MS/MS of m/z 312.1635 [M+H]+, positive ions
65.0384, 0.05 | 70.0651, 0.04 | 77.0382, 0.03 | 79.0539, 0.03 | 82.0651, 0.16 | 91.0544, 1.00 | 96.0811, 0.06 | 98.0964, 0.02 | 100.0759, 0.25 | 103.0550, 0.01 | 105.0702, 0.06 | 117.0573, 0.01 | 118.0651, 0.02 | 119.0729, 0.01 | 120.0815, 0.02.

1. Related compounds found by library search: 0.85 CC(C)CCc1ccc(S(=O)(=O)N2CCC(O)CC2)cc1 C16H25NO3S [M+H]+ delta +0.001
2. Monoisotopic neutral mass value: 311.1555
3. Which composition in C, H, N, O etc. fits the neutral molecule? C16H25NO3S
4. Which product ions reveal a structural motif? 77.0382 = phenyl
5. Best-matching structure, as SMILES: CC1CC(O)CCN1S(=O)(=O)c1ccccc1C(C)(C)C
6. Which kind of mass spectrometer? Bruker timsTOF Pro 2
7. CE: 60 eV
8. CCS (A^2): 166.6
